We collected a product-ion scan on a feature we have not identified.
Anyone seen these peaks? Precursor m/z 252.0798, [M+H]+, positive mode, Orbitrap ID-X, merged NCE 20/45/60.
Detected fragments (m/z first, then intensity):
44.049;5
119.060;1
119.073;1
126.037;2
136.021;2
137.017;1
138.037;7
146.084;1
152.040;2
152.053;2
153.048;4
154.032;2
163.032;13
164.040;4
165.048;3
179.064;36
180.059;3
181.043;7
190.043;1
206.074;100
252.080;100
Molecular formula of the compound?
C11H13N3O2S
Canonical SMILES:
Cc1sc2ncnc(NC(C)C(=O)O)c2c1C
